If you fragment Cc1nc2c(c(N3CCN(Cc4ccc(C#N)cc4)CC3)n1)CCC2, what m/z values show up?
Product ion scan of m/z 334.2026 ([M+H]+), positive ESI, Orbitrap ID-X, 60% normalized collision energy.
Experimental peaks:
# > 30 %
135.0916 [C8H11N2+], 162.1024 [C9H12N3+], 163.1102 [C9H13N3+], 176.1182 [C10H14N3+], 334.2023 [C20H24N5+]
# 5–30 %
116.0493 [C8H6N+], 190.1338 [C11H16N3+], 217.1447 [C12H17N4+]
